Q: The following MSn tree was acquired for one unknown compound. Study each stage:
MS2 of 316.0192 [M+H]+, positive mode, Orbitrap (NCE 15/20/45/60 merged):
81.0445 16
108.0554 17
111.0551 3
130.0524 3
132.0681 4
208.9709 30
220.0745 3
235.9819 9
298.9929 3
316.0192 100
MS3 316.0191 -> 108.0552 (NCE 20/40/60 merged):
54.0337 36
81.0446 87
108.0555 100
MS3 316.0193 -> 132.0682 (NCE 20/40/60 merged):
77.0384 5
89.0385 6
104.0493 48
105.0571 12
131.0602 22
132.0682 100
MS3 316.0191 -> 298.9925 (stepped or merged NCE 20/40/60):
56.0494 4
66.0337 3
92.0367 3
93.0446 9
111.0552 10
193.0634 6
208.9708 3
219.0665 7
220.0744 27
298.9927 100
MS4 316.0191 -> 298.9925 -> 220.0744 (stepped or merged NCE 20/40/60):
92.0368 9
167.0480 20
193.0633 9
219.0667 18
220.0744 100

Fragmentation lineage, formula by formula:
C13H11BrN5+ -(C8H5BrN2)-> C5H6N3+
C13H11BrN5+ -(H3N)-> C13H8BrN4+ -(Br)-> C13H8N4+
Give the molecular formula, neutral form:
C13H10BrN5
SMILES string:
Brc1ccc2ncnc(NCc3ncccn3)c2c1
